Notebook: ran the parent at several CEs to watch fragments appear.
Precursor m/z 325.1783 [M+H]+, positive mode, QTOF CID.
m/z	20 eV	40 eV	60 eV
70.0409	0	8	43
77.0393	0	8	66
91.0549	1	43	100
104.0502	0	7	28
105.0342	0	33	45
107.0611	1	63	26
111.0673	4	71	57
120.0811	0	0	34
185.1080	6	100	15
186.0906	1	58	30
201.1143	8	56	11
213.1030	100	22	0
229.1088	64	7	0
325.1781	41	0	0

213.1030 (C13H13N2O+) rules the low-energy spectrum, and 91.0549 (C7H7+) rules the high-energy one.
- Main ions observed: 229.1088 C12H13N4O+, 213.1030 C13H13N2O+, 201.1143 C11H13N4+, 185.1080 C12H13N2+, 120.0811 C8H10N+, 111.0673 C4H7N4+, 107.0611 C6H7N2+, 105.0342 C7H5O+
- Formula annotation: C17H20N6O
- Can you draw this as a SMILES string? c1(C)cc(C)nn1Cc1ccc(C(=O)N(C)Cc2nnc[nH]2)cc1
